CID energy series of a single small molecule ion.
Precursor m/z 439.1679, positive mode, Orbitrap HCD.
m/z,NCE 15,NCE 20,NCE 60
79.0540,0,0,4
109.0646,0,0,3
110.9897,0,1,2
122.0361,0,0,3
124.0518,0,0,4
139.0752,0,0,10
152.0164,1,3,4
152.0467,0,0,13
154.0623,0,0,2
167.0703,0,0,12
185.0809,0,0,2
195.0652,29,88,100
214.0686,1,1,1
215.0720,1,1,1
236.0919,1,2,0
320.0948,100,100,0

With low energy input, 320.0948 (C16H18NO4S+) is the prominent product ion; with high energy input, 195.0652 (C10H11O4+) is.
ADDUCT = [M+H]+
FRAGMENTS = 320.0948 C16H18NO4S+, 195.0652 C10H11O4+, 167.0703 C9H11O3+, 152.0467 C8H8O3+
FORMULA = C24H26N2O4S
SMILES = COc1cc(C(=O)NCC(c2cccs2)N2CCc3ccccc32)cc(OC)c1OC
